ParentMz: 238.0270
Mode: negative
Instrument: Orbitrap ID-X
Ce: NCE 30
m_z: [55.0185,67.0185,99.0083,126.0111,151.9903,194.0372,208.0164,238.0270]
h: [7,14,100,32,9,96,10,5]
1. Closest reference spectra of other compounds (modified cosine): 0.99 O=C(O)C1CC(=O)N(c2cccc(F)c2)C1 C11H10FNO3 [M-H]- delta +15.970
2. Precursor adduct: [M-H]-
3. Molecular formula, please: C11H10ClNO3
4. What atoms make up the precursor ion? C11H9ClNO3-
5. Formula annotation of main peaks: 208.0164 C10H7ClNO2-; 194.0372 C10H9ClNO-; 126.0111 C6H5ClN-; 99.0083 C4H3O3-; 67.0185 C4H3O-
6. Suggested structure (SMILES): O=C(O)C1CC(=O)N(c2ccc(Cl)cc2)C1
